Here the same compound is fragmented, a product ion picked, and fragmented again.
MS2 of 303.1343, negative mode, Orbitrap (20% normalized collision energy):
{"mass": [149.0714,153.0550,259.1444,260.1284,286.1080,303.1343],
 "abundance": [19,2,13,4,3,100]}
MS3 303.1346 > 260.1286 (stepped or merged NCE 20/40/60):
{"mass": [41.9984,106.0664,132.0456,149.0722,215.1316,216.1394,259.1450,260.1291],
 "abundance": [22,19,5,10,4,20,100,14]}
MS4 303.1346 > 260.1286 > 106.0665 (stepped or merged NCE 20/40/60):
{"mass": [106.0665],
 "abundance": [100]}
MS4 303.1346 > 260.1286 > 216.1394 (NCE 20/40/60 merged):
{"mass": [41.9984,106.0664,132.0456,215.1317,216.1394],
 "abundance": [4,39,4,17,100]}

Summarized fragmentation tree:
C16H19N2O4- -(CHNO)-> C15H18NO3- -(C8H10O3)-> C7H8N-
C16H19N2O4- -(CHNO)-> C15H18NO3- -(CO2)-> C14H18NO-
Q: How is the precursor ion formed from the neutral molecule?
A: [M-H]-
Q: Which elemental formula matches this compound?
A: C16H20N2O4
Q: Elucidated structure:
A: OC(=O)C1CCCC(C(=O)Nc2ccc(CC(N)=O)cc2)C1
